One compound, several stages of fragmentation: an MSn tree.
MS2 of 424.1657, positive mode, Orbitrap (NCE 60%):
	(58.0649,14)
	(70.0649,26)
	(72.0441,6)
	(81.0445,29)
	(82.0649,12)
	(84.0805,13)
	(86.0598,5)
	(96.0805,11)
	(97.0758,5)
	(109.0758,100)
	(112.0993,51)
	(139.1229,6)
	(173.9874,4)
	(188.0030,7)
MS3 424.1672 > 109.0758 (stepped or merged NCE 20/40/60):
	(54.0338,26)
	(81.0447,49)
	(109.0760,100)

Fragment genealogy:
C20H28Cl2N5O+ -(C14H19Cl2N3O)-> C6H9N2+
{"adduct": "[M+H]+", "formula": "C20H27Cl2N5O", "smiles": "CCn1ccnc1CN1CCCN(C(C)C(=O)Nc2cccc(Cl)c2Cl)CC1", "name": "N-(2,3-dichlorophenyl)-2-{4-[(1-ethyl-1H-imidazol-2-yl)methyl]-1,4-diazepan-1-yl}propanamide"}
